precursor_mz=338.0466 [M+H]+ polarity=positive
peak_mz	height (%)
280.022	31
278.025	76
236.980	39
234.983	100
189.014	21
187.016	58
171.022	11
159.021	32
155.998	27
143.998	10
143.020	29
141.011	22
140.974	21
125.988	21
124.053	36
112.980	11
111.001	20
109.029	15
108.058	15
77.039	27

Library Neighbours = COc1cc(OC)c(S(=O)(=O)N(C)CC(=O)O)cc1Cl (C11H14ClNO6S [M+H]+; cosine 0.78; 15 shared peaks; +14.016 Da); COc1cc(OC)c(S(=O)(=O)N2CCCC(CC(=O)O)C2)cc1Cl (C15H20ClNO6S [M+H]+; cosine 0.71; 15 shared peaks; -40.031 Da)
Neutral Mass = 337.0387
Formula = C12H16ClNO6S
Neutral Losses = C2H4O2 (acetic acid) to 278.025
Smiles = COc1cc(OC)c(S(=O)(=O)N(C)CCC(=O)O)cc1Cl
Instrument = Bruker timsTOF Pro 2
Collision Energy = stepped 20/40/60 eV
Ccs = 168.6
